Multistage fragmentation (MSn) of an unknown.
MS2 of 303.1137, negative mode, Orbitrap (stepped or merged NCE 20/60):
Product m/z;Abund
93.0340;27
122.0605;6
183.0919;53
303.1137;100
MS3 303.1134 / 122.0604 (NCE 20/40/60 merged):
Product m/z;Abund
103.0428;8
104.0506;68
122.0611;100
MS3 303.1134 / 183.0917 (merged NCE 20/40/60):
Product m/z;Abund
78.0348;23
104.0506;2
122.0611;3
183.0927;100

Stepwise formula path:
C19H15N2O2-, minus C12H7NO gives C7H8NO-
C19H15N2O2-, minus C7H4O2 gives C12H11N2-
1. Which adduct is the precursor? [M-H]-
2. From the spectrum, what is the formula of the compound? C19H16N2O2
3. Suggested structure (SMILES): O=C(Nc1ccc(Cc2ccncc2)cc1)c1ccccc1O
